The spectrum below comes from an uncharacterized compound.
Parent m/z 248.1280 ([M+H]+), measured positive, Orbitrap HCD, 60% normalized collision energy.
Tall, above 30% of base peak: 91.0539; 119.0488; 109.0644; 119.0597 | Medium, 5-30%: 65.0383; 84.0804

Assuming [M+H]+, subtracting the adduct gives 248.1280 - 1.0073 = 247.1207 Da for the neutral.
5 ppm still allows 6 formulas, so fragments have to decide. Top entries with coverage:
C12H19F2NS +0.4 ppm, 41%
C14H17NO3 -0.5 ppm, 89%
C7H17N7OS -3.3 ppm, 56%
C8H18N5O2P +3.7 ppm, 56%
For C14H17NO3, m/z 119.0488 corresponds to C8H7O+; C7H17N7OS offers no such fragment.
Taking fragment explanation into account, C14H17NO3 ranks highest (-0.5 ppm; RDBE 7).
Consistent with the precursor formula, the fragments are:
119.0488 C8H7O+, loss of C6H11NO2
91.0539 C7H7+, loss of C7H11NO3
84.0804 C5H10N+, loss of C9H8O3; tetrahydropyridinium (piperidine type)
65.0383 C5H5+, loss of C9H13NO3
Annotated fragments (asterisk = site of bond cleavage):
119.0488 *C(=O)c1ccc(C)cc1
91.0539 *c1ccc(C)cc1
84.0804 *C1CCCCN1*
Identified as 1-(4-METHYLBENZOYL)PIPERIDINE-2-CARBOXYLIC ACID (C14H17NO3); SMILES: Cc1ccc(C(=O)N2CCCCC2C(=O)O)cc1
